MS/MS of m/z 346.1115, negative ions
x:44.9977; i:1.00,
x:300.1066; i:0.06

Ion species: [M+HCOO]-
MONOISOTOPIC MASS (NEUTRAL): 301.1136
Formula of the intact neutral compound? C17H19NO2S
Fragment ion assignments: 300.1066 C17H18NO2S-
Proposed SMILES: OC(CNC(=O)CC1CC1)c1ccc(-c2cccs2)cc1
Known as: 2-cyclopropyl-N-{2-hydroxy-2-[4-(thiophen-2-yl)phenyl]ethyl}acetamide
MS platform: Orbitrap ID-X
Which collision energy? 15% (normalized)
